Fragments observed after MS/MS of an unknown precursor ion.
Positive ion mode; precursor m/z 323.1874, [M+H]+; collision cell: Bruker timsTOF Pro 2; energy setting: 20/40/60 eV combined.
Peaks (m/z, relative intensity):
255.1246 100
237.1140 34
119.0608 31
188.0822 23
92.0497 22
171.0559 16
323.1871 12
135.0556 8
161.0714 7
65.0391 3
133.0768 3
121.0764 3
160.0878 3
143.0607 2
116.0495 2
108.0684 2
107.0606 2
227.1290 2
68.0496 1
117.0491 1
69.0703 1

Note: [M+H]+ assumed; M = 323.1874 - 1.0073 = 322.1801 Da.
Entry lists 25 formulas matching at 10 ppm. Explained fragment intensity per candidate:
C11H24ClFN8 +1.5 ppm, 61%
C19H22N4O +2.4 ppm, 100%
C9H20F2N10O +3.6 ppm, 79%
C11H26N6O3S +4.4 ppm, 54%
Fragments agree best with C19H22N4O, which has 11 rings plus double bonds and a +2.4 ppm error.
Main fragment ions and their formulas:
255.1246 C14H15N4O+, loss of C5H8
237.1140 C14H13N4+, loss of C5H10O
135.0556 C7H7N2O+, loss of C12H16N2
119.0608 C7H7N2+, loss of C12H16N2O
92.0497 C6H6N+, loss of C13H17N3O
The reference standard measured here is N-[3-(cyclopentylamino)phenyl]-2-cyclopropylpyrimidine-4-carboxamide, C19H22N4O, c1c(NC(=O)c2ccnc(C3CC3)n2)cccc1NC1CCCC1.
